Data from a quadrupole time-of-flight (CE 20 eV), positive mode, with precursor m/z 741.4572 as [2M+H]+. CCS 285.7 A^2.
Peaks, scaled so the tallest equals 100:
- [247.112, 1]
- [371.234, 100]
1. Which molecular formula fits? C22H30N2O3
2. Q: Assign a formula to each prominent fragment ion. 371.234 C22H31N2O3+
3. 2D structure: CC(C)=CC1C(C(=O)Nc2cccc(C(=O)N3CCOCC3)c2C)C1(C)C
